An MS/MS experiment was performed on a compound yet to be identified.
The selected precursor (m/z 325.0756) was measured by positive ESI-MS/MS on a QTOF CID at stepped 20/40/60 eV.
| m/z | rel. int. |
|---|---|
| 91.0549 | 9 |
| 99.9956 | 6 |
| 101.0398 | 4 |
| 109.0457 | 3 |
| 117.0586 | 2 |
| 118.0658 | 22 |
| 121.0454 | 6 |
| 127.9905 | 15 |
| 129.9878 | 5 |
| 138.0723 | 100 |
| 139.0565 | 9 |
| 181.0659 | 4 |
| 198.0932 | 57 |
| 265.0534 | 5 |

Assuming [M+H]+, what neutral mass results? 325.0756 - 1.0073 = 324.0683 Da.
How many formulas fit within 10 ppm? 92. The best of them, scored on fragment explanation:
C10H11F3N4O5 +0.5 ppm, 100%
C16H12N4O2S +0.7 ppm, 100%
C15H14ClFN2O3 +1.9 ppm, 100%
C13H10F2N4O4 +4.0 ppm, 100%
Fragments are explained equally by C15H14ClFN2O3 and C10H11F3N4O5; identified formula C15H14ClFN2O3 (+1.9 ppm, RDBE 9).
Observed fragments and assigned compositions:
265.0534 C13H11ClFN2O+, loss of C2H4O2
198.0932 C10H13FNO2+, loss of C5H2ClNO
181.0659 C10H10FO2+, loss of C5H5ClN2O
139.0565 C8H8FO+, loss of C7H7ClN2O2
138.0723 C8H9FN+, loss of C7H6ClNO3
121.0454 C8H6F+, loss of C7H9ClN2O3
Cleaved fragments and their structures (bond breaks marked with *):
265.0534 *C(Cc1ccc(F)cc1)NC(=O)c1cc(Cl)c[nH]1
198.0932 *NC(Cc1ccc(F)cc1)C(=O)OC
181.0659 *C(Cc1ccc(F)cc1)C(=O)OC
138.0723 *NC(*)Cc1ccc(F)cc1
The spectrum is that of methyl 2-[(4-chloro-1H-pyrrol-2-yl)formamido]-3-(4-fluorophenyl)propanoate, C15H14ClFN2O3, SMILES COC(=O)C(Cc1ccc(F)cc1)NC(=O)c1cc(Cl)c[nH]1.
